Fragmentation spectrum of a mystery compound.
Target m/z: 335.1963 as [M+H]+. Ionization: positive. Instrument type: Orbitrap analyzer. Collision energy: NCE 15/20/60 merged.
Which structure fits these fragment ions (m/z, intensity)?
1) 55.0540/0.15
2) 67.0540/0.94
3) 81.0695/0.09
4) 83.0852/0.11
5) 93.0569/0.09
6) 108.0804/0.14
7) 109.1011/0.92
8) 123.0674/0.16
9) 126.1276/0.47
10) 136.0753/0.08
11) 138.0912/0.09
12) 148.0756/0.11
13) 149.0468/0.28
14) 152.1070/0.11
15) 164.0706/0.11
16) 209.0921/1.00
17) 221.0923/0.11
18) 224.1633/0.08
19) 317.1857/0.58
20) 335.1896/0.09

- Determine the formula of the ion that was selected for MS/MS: C18H27N2O4+
- Neutral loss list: H2O (water) to 317.1857
- Which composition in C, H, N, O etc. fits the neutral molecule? C18H26N2O4
- rdbe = 7
- Groups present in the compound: amide; alcohol; methoxy; benzene ring
- Can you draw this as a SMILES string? COc1ccc(C)cc1NC(=O)C(=O)NCC(O)C1CCCCC1
